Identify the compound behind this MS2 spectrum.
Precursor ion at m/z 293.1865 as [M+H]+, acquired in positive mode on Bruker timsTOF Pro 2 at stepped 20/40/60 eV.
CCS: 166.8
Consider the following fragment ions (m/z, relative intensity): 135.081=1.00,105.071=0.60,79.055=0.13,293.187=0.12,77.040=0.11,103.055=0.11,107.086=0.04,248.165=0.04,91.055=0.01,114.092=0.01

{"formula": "C16H24N2O3", "smiles": "COCC1(C(N)=O)CCCN1Cc1cc(C)ccc1OC"}
